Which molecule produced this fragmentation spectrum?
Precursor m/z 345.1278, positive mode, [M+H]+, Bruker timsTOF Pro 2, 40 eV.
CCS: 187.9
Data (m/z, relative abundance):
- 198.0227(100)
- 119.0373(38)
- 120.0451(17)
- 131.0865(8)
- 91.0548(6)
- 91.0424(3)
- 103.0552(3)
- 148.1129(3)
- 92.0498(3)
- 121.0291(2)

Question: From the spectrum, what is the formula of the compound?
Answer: C18H20N2O3S
Question: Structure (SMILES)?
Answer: N(c1ccc(C(=O)NCC2(c3ccccc3)CC2)cc1)S(C)(=O)=O
